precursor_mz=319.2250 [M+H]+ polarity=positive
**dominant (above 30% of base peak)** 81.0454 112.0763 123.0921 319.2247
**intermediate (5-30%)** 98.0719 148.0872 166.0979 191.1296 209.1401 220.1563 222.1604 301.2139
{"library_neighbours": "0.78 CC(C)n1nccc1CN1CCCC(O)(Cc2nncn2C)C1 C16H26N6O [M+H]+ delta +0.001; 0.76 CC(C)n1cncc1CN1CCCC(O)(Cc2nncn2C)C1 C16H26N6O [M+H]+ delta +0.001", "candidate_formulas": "C14H31N4O2P (-2.3 ppm), C16H26N6O (+2.9 ppm), C15H31ClN4O (-2.9 ppm), C11H26F4N6 (+7.0 ppm), C17H31FO4 (-9.2 ppm); 14 CHNOPSFCl formulas within 10 ppm", "formula": "C16H26N6O", "fragments": "222.1604 C12H20N3O+; 209.1401 C10H17N4O+; 123.0921 C7H11N2+; 112.0763 C6H10NO+; 81.0454 C4H5N2+", "groups": "alcohol; tertiary amine; piperidine; imidazole", "smiles": "c1(CC2(O)CCCN(Cc3nccn3C(C)C)C2)nncn1C", "instrument": "Bruker timsTOF Pro 2", "collision_energy": "20/40/60 eV combined"}
